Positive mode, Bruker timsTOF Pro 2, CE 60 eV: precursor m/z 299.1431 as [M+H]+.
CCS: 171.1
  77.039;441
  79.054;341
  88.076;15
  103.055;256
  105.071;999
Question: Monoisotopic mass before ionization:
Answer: 298.1351
Question: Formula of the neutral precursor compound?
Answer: C14H22N2O3S
Question: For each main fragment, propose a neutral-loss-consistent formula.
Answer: 105.071 C8H9+, 79.054 C6H7+, 77.039 C6H5+
Question: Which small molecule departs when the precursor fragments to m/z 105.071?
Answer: C6H14N2O3S
Question: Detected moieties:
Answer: secondary amine; sulfonamide; benzene ring; morpholine
Question: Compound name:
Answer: [(2-methylphenyl)methyl][2-(morpholine-4-sulfonyl)ethyl]amine
Question: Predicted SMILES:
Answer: Cc1ccccc1CNCCS(=O)(=O)N1CCOCC1
